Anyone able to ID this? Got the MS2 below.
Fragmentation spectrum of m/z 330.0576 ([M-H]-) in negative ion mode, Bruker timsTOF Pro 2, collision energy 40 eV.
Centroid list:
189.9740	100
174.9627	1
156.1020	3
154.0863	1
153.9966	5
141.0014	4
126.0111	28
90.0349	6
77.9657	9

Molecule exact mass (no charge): 331.0645. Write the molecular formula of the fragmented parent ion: C14H17ClNO4S-. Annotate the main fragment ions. 189.9740 C6H5ClNO2S-, 153.9966 C6H4NO2S-, 141.0014 C6H5O2S-, 90.0349 C6H4N-, 77.9657 NO2S-. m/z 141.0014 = C6H5O2S-. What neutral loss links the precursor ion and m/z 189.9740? C8H12O2. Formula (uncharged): C14H18ClNO4S. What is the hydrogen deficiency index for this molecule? 6. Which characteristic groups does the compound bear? carboxylic acid, sulfonamide, benzene ring, aryl chloride. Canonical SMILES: O=C(O)C1CCC(CNS(=O)(=O)c2ccccc2Cl)CC1.
